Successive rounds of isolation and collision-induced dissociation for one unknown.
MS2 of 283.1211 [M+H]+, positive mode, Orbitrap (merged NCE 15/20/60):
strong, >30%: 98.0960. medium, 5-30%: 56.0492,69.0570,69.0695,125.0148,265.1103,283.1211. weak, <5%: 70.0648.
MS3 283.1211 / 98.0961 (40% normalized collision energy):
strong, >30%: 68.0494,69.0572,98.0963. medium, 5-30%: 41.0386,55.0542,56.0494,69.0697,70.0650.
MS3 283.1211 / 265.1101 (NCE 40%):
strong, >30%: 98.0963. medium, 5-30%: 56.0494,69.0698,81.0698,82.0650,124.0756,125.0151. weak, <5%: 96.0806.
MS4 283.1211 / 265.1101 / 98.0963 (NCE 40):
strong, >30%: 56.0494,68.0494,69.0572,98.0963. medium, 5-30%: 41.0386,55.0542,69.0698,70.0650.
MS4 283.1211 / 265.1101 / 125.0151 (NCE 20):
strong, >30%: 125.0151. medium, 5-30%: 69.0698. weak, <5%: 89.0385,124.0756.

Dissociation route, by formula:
C14H20ClN2O2+, minus C8H8ClNO2 gives C6H12N+
C14H20ClN2O2+, minus H2O gives C14H18ClN2O+, minus C8H6ClNO gives C6H12N+
C14H20ClN2O2+, minus H2O gives C14H18ClN2O+, minus C7H12N2O gives C7H6Cl+
Question: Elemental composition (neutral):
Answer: C14H19ClN2O2
Question: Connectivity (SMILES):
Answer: CCC1(O)CCN(C(=O)NCc2cccc(Cl)c2)C1
